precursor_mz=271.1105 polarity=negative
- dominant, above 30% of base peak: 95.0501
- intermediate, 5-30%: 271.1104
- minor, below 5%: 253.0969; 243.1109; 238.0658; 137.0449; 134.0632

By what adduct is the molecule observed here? [M-H]-. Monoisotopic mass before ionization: 272.1161. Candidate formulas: C15H16N2O3 (+6.2 ppm), C12H17F5O (-8.0 ppm), C12H18ClFN4 (-9.7 ppm); 28 CHNOPSFCl formulas within 10 ppm. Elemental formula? C15H16N2O3. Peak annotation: 134.0632 C8H8NO-; 95.0501 C6H7O-. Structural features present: amide, benzene ring, furan. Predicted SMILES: NC(=O)c1cccc(CNC(=O)CCc2ccco2)c1. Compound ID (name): 3-{[3-(furan-2-yl)propanamido]methyl}benzamide. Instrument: Bruker timsTOF Pro 2. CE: 20 eV. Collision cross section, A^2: 164.6.
